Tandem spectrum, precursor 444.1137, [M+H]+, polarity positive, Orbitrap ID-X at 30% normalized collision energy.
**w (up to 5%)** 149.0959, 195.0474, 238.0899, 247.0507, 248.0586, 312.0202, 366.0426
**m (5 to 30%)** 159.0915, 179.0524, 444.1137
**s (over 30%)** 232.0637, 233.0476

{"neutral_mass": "443.1070", "fragments": "312.0202 C12H11ClN3O3S+; 233.0476 C12H10ClN2O+; 232.0637 C12H11ClN3+; 195.0474 C10H11O2S+; 179.0524 C10H11OS+; 159.0915 C10H11N2+", "formula": "C22H22ClN3O3S", "rdbe": "13", "smiles": "O=c1ccc(-c2ccc(Cl)cc2)nn1CCNS(=O)(=O)c1ccc2c(c1)CCCC2"}
